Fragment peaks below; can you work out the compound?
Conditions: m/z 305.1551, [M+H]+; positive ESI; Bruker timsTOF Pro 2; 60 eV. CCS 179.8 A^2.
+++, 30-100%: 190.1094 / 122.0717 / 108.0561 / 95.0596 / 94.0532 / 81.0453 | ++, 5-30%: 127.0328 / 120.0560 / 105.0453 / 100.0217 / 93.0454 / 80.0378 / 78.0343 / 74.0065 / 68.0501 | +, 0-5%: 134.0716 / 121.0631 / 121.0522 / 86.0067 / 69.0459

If [M+H]+ is correct, the neutral compound is 305.1551 - 1.0073 = 304.1478 Da.
Formula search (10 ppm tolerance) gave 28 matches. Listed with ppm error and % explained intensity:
C11H21FN6OS -1.1 ppm, 67%
C14H20N6S +2.7 ppm, 80%
C11H24N6S2 -8.4 ppm, 61%
C11H16N10O -10.0 ppm, 70%
C14H17FN6O +10.0 ppm, 72%
Evidence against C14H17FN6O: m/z 127.0328 is matched only by C5H7N2S+ from C14H20N6S.
C14H20N6S (+2.7 ppm, RDBE 8) gives the best fit to the product ions.
Reading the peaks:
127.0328 C5H7N2S+, loss of C9H14N4
122.0717 C6H8N3+, loss of C8H13N3S
108.0561 C5H6N3+, loss of C9H15N3S
105.0453 C6H5N2+, loss of C8H16N4S
81.0453 C4H5N2+, loss of C10H16N4S
This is 4-[4-(3-tert-butyl-1,2,4-thiadiazol-5-yl)piperazin-1-yl]pyridazine (C14H20N6S): CC(C)(C)c1nsc(N2CCN(c3ccnnc3)CC2)n1
